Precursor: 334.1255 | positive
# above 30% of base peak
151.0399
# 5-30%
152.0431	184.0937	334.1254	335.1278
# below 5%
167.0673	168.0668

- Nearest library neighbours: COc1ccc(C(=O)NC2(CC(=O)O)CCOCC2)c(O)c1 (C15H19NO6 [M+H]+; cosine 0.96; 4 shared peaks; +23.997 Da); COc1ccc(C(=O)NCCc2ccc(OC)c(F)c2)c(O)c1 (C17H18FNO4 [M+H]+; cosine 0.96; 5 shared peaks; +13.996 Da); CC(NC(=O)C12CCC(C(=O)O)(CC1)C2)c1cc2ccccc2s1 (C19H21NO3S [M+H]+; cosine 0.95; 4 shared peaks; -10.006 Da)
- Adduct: [M+H]+
- Calc. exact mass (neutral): 333.1176
- Formulas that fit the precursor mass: C21H19NOS (-1.5 ppm), C18H17F2NO3 (+1.7 ppm), C11H25FNO5PS (+2.1 ppm), C11H24ClNO8 (-2.5 ppm), C12H22ClF2NO5 (+8.3 ppm); 62 CHNOPSFCl formulas within 10 ppm
- Formula: C18H17F2NO3
- What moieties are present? amide; phenol; methoxy; benzene ring; aryl fluoride
- Putative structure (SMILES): C1CC1(CNC(=O)c1ccc(OC)cc1O)c1ccc(F)cc1F
- MS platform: Bruker timsTOF Pro 2
- CE: 20 eV
- Collision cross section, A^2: 175.5
